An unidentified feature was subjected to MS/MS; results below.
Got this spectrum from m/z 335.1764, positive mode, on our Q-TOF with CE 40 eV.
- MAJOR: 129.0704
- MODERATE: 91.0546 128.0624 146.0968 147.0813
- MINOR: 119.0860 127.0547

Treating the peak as [M+H]+ leaves a neutral of 335.1764 - 1.0073 = 334.1691 Da.
Formula: C21H22N2O2, +3.0 ppm, RDBE 12 (one of 38 candidates at 10 ppm).
Subformula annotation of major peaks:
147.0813 C10H11O+, loss of C11H12N2O
146.0968 C10H12N+, loss of C11H11NO2
129.0704 C10H9+, loss of C11H14N2O2
128.0624 C10H8+, loss of C11H15N2O2
127.0547 C10H7+, loss of C11H16N2O2
91.0546 C7H7+, loss of C14H16N2O2; benzyl/tropylium
Likely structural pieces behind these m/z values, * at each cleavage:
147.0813 *C(C)C1COc2ccccc21
146.0968 *NC1C2Cc3ccccc3C21
129.0704 *C1C2Cc3ccccc3C12
128.0624 *C1C2Cc3ccccc3C12
Record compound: 3-{1H,1aH,6H,6aH-cyclopropa[a]inden-1-yl}-1-[1-(2,3-dihydro-1-benzofuran-3-yl)ethyl]urea [C21H22N2O2] c1cccc2c1CC1C(NC(=O)NC(C)C3COc4ccccc43)C21
